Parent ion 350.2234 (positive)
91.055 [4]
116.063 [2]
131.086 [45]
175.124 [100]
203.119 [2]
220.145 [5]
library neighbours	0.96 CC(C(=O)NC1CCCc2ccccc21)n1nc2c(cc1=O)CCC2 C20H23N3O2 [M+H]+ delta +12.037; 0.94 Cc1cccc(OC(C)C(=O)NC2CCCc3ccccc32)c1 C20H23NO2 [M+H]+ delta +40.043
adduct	[M+H]+
neutral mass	349.2154
formula	C22H27N3O
diagnostic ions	91.055 = benzyl/tropylium
smiles	Cc1cccc2c1CCC2NC(=O)N1CCCCCC1c1ccncc1
instrument	Bruker timsTOF Pro 2
collision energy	40 eV
ccs	194.8
